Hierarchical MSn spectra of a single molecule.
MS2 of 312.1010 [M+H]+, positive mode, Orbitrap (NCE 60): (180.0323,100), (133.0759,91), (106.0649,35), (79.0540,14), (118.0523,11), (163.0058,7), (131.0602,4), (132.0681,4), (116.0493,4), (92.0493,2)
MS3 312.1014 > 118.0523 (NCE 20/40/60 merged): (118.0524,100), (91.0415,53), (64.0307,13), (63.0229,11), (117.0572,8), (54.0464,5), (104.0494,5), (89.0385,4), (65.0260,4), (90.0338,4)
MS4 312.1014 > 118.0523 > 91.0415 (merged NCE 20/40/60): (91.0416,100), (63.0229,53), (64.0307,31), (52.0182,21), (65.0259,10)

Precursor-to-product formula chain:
C16H15ClN5+ -(C9H9ClN3)-> C7H6N2+ -(CHN)-> C6H5N+
Formula: C16H14ClN5
Smiles: Clc1ccc2ncnc(N3C4CCC3c3cn[nH]c3C4)c2c1
